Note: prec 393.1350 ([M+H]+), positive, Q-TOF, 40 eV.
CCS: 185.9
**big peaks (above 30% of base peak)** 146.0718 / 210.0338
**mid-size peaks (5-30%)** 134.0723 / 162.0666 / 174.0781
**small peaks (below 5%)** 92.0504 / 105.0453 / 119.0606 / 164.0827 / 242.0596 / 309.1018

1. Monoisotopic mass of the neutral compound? 392.1267
2. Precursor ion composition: C16H21N6O4S+
3. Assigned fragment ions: 162.0666 C8H8N3O+; 146.0718 C8H8N3+; 134.0723 C7H8N3+
4. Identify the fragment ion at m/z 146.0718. C8H8N3+
5. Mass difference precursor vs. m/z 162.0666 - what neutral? C8H13N3O3S
6. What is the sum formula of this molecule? C16H20N6O4S
7. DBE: 10
8. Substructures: methoxy, sulfonamide, pyridine, pyrrolidine, pyrazole
9. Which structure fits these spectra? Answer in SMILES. COC1CC(c2nc(C)no2)N(S(=O)(=O)c2cnc3c(c2)c(C)nn3C)C1
